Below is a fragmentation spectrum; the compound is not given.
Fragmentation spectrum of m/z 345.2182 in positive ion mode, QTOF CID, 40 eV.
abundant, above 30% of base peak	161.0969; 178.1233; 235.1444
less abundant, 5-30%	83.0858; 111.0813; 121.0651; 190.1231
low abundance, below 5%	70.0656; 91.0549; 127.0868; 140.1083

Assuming [M+H]+, subtracting the adduct gives 345.2182 - 1.0073 = 344.2109 Da for the neutral.
Mass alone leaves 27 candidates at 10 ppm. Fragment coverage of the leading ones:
C13H28N8OS +0.7 ppm, 99%
C20H28N2O3 +2.7 ppm, 99%
C14H29N6O2P +5.7 ppm, 99%
C13H25FN8O2 +7.2 ppm, 99%
Result: C20H28N2O3 (+2.7 ppm, RDBE 8). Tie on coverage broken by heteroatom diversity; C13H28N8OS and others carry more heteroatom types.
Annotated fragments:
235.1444 C13H19N2O2+, loss of C7H10O
190.1231 C12H16NO+, loss of C8H13NO2
178.1233 C11H16NO+, loss of C9H13NO2
161.0969 C11H13O+, loss of C9H16N2O2
121.0651 C8H9O+, loss of C12H20N2O2
111.0813 C7H11O+, loss of C13H18N2O2
83.0858 C6H11+, loss of C14H18N2O3
Product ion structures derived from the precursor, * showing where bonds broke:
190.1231 *CC(=O)N1CCC(c2ccc(*)cc2)C1
178.1233 *N1CCC(c2ccc(OC)cc2)C1
161.0969 *CCC(C*)c1ccc(OC)cc1
121.0651 *C(*)c1ccc(OC)cc1
Formula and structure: C20H28N2O3; COc1ccc(C2CCN(C(=O)CNC(=O)CC3CCCC3)C2)cc1
